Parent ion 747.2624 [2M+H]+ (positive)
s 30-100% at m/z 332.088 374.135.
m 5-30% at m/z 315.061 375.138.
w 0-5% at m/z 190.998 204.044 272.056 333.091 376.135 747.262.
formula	C16H21F2N3O3S
smiles	Cc1cc(S(=O)(=O)N2CCC3C(C2)NC(=O)N3C(C)C)c(F)cc1F
instrument	Bruker timsTOF Pro 2
collision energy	20/40/60 eV combined
ccs	261.0
